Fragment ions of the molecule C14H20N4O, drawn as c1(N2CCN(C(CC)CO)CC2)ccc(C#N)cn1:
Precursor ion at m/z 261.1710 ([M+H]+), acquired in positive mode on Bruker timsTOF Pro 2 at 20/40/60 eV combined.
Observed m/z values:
Mid at m/z 243.161 [C14H19N4+] 119.061 [C7H7N2+] 116.107 [C6H14NO+].
High at m/z 261.172 [C14H21N4O+] 172.088 [C10H10N3+] 146.072 [C8H8N3+] 103.030 [C6H3N2+].
CCS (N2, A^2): 167.9
